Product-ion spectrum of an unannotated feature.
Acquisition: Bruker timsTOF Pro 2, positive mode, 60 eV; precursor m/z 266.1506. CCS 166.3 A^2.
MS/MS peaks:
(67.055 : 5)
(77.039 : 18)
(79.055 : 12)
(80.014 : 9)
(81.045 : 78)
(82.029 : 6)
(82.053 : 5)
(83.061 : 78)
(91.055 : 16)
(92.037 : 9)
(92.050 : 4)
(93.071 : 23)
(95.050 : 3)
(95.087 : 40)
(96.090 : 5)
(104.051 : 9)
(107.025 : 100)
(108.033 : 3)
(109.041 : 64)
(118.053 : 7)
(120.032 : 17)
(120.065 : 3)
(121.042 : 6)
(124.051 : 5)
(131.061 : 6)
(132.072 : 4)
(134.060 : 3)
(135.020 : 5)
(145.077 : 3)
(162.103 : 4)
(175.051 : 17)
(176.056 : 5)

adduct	[M+H]+
formula	C13H19N3O3
smiles	CCC1CC(C(=O)Nc2c[nH]c(C(N)=O)c2)CCO1
